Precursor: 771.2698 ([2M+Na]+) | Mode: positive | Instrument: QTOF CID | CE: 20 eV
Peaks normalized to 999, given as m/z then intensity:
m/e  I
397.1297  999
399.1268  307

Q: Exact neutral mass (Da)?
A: 374.1397
Q: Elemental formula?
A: C20H23ClN2O3
